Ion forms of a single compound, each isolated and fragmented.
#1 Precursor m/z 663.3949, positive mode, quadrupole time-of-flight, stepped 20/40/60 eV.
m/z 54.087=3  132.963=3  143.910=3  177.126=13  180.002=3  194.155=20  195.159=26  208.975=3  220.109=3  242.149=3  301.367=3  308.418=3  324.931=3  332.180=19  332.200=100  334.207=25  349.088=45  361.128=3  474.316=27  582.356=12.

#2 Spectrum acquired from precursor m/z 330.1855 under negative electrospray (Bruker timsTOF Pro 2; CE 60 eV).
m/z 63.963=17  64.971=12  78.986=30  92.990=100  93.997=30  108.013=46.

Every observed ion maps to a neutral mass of 331.1938 from 663.3949 as [2M+H]+; 331.1928 from 330.1855 as [M-H]-.
{"formula": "C15H29N3O3S", "fragments": "from the [M-H]- precursor, 108.013 C2H6NO2S-; 93.997 CH4NO2S-; 92.990 CH3NO2S-; 78.986 CH3O2S-; 63.963 O2S-", "smiles": "CNS(=O)(=O)CCNC(=O)N1CCCC2(CCCCC2)CC1"}
